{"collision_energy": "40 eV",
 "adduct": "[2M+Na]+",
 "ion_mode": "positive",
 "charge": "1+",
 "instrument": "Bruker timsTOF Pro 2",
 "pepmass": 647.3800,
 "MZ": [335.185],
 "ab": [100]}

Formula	C18H24N4O
Fragments	335.185 C18H24N4NaO+
